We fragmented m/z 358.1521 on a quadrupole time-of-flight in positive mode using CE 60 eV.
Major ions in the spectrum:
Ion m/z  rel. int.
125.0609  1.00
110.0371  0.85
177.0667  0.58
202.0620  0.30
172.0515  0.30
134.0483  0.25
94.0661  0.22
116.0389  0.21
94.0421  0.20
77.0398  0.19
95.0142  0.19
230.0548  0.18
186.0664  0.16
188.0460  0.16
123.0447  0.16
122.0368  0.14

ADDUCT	[M+H]+
FORMULA	C17H19N5O4
SMILES	COc1ccc(-c2noc(-c3cn(CC4(C)COC4)nn3)n2)cc1OC
